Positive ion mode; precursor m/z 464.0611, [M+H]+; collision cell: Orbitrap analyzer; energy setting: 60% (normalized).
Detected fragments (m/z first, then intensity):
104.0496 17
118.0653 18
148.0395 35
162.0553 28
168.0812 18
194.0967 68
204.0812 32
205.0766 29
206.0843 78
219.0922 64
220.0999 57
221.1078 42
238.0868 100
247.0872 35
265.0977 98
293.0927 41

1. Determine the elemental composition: C23H18BrN3O3
2. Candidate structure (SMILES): Cc1cc(C=C(C#N)C(=O)Nc2cccc(Br)c2)c(C)n1-c1ccc(C(=O)O)cc1
